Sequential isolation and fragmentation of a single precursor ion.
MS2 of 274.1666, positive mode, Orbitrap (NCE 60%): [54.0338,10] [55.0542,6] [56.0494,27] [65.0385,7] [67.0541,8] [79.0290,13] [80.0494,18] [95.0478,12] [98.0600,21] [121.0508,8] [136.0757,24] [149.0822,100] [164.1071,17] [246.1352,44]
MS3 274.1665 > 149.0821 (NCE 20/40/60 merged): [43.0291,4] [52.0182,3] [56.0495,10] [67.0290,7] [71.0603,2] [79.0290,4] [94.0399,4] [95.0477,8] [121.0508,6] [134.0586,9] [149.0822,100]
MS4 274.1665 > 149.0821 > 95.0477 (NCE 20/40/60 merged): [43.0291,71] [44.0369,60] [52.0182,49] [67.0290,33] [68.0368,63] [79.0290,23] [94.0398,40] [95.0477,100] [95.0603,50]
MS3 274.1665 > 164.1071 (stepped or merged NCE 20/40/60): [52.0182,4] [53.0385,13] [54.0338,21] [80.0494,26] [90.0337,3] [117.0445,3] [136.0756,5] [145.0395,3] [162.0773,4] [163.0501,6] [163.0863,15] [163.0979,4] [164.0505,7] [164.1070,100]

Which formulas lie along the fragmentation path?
C14H20N5O+ -(C7H11NO)-> C7H9N4+
{"adduct": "[M+H]+", "formula": "C14H19N5O", "smiles": "CCc1nnc2ccc(N3CCOC4(CCC4)C3)nn12"}
